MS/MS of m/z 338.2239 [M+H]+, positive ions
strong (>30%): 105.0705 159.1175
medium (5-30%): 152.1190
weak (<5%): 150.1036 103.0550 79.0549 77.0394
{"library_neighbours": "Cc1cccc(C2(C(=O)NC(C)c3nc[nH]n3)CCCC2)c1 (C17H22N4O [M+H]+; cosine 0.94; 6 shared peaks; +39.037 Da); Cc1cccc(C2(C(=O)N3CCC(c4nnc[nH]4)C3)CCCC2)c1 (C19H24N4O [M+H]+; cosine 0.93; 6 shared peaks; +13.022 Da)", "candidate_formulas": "C18H28FN3O2 (+0.2 ppm), C21H27N3O (+3.6 ppm), C17H33ClFNO2 (-5.2 ppm); 16 CHNOPSFCl formulas within 10 ppm", "formula": "C21H27N3O", "fragments": "159.1175 C12H15+, 152.1190 C8H14N3+, 105.0705 C8H9+", "smiles": "Cc1cccc(C2(C(=O)N3CCC(c4ccn[nH]4)CC3)CCCC2)c1", "instrument": "Bruker timsTOF Pro 2", "collision_energy": "40 eV", "ccs": "180.4"}
